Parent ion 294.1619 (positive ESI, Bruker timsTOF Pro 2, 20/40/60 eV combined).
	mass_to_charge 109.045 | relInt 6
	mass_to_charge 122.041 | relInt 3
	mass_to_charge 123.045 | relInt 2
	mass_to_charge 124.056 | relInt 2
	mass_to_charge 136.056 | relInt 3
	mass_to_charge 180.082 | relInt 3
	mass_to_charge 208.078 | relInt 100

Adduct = [M+H]+
Neutral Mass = 293.1540
Formula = C15H20FN3O2
Precursor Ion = C15H21FN3O2+
Fragments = 208.078 C11H11FNO2+, 180.082 C10H11FNO+, 122.041 C7H5FN+, 109.045 C7H6F+
Smiles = O=C(c1ccc(N2CCOCC2)c(F)c1)N1CCNCC1
